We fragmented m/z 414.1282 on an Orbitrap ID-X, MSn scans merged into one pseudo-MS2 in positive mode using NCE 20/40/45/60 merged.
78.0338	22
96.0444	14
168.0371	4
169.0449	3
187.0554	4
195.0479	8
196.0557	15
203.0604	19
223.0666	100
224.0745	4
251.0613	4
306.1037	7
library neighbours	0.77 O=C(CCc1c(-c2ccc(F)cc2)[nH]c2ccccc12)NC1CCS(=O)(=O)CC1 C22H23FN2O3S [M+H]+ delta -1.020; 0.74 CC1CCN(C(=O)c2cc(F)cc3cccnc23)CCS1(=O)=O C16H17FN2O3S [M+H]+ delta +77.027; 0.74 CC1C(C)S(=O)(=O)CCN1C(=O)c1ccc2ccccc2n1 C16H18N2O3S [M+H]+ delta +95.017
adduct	[M+H]+
formula	C21H20FN3O3S
rdbe	13
smiles	COC(=O)C(CCSC)NC(=O)c1cc(-c2ccccn2)nc2cc(F)ccc12
